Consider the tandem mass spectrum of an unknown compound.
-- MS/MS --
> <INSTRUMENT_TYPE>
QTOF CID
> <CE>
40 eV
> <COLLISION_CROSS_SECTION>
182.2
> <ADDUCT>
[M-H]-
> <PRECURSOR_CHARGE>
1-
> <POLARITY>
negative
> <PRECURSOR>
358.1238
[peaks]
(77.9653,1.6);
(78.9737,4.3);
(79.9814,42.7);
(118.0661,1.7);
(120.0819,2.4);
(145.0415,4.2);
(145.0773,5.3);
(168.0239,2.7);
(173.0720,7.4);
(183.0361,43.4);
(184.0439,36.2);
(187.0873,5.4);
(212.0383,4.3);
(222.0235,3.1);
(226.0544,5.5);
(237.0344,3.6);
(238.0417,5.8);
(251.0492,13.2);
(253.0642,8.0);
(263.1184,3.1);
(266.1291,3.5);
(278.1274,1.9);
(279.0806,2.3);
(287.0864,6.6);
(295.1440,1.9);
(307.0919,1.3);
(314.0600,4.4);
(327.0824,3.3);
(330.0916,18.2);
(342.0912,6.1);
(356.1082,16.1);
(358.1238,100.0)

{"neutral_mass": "359.1304", "precursor_ion": "C18H20N3O3S-", "fragments": "184.0439 C8H10NO2S-, 183.0361 C8H9NO2S-, 79.9814 H2NO2S-", "formula": "C18H21N3O3S", "rdbe": "10", "smiles": "Cc1cc(S(N)(=O)=O)cc(C(=O)N2CCCC2c2cccnc2)c1C", "name": "3,4-dimethyl-5-[2-(pyridin-3-yl)pyrrolidine-1-carbonyl]benzene-1-sulfonamide"}
